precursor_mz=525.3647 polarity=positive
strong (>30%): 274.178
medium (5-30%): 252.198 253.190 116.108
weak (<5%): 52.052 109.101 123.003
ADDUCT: [2M+Na]+
NEUTRAL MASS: 251.1885
FORMULA: C15H25NO2
PRECURSOR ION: C30H50N2NaO4+
FRAGMENTS: 274.178 C15H25NNaO2+; 116.108 C6H14NO+
SMILES: O=C(NC1CCCOCC1)C1CC2CCC1CC2
INSTRUMENT: Bruker timsTOF Pro 2
COLLISION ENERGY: 40 eV
CCS: 231.3
